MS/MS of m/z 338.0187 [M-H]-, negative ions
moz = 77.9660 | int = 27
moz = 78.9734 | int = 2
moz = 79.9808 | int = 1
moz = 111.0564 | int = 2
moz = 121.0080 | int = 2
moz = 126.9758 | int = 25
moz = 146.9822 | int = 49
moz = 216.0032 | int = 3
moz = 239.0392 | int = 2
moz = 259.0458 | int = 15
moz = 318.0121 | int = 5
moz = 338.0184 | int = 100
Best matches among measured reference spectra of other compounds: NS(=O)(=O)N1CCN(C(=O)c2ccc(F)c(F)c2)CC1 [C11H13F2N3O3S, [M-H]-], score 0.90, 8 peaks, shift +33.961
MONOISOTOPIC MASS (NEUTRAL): 339.0256
What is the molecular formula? C11H12ClF2N3O3S
Propose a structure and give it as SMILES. NS(=O)(=O)N1CCN(C(=O)c2cc(F)c(Cl)cc2F)CC1
Instrument: Bruker timsTOF Pro 2
Collision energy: stepped 20/40/60 eV
Collision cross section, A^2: 173.8
